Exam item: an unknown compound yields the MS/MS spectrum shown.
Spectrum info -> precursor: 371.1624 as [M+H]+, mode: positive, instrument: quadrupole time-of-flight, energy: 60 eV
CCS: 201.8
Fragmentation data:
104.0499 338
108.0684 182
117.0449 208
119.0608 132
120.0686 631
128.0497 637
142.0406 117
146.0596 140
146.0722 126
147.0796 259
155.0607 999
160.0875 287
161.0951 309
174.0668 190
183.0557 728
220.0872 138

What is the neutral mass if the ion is [M+H]+? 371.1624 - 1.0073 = 370.1551 Da.
Note: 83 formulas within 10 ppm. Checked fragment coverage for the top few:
C18H19FN6O2 -0.6 ppm, 100%
C13H20ClFN10 +1.7 ppm, 100%
C19H23N4O2P -2.0 ppm, 100%
C21H18N6O +2.5 ppm, 100%
C20H23ClN4O -2.5 ppm, 100%
Candidate C21H18N6O preferred (+2.5 ppm, RDBE 16); candidates such as C18H19FN6O2 achieve the same coverage only with more heteroatom kinds.
The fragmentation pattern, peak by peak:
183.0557 C11H7N2O+, loss of C10H12N4
160.0875 C9H10N3+, loss of C12H9N3O
155.0607 C10H7N2+, loss of C11H12N4O
Bond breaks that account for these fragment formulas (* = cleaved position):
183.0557 *C(=O)c1cnc(-c2ccccc2)nc1
155.0607 *c1cnc(-c2ccccc2)nc1
The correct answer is N-[6-(3,5-dimethyl-1H-pyrazol-1-yl)pyridin-3-yl]-2-phenylpyrimidine-5-carboxamide, C21H18N6O, SMILES Cc1cc(C)n(-c2ccc(NC(=O)c3cnc(-c4ccccc4)nc3)cn2)n1.
